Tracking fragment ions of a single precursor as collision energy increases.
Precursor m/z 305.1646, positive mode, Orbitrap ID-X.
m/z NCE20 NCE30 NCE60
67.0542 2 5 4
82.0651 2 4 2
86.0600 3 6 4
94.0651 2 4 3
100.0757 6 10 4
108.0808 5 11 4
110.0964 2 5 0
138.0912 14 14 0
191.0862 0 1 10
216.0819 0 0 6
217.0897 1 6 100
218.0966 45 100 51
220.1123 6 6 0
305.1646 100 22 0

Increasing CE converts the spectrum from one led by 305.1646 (C20H21N2O+) to one led by 217.0897 (C16H11N+).
{"adduct": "[M+H]+", "fragments": "218.0966 C16H12N+; 217.0897 C16H11N+; 138.0912 C8H12NO+; 108.0808 C7H10N+", "formula": "C20H20N2O", "smiles": "C(#CCn1c2ccccc2c2ccccc21)CN1CCOCC1"}
